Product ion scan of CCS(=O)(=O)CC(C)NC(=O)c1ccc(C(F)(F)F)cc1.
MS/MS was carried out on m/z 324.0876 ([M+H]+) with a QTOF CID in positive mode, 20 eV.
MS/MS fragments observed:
strong (>30%): 173.0215 [C8H4F3O+] 324.0880 [C13H17F3NO3S+]
medium (5-30%): 135.0478 [C5H11O2S+] 230.0791 [C11H11F3NO+] 306.0774 [C13H15F3NO2S+]
CCS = 168.7
